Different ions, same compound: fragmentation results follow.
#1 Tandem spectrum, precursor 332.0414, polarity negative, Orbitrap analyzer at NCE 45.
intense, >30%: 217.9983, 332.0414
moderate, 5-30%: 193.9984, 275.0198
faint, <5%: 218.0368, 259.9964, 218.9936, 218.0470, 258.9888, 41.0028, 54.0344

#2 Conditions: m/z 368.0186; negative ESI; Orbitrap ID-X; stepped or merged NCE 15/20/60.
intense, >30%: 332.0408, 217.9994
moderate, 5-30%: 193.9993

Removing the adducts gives 333.0487 from 332.0414 as [M-H]-, 333.0492 from 368.0186 as [M+Cl]-.
Q: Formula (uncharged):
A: C13H11ClF3N3O2
Q: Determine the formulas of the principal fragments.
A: from the [M-H]- precursor, 193.9984 C7H4ClF3N-
Q: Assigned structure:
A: Cn1c(Nc2ccc(Cl)c(C(F)(F)F)c2)cc(=O)n(C)c1=O
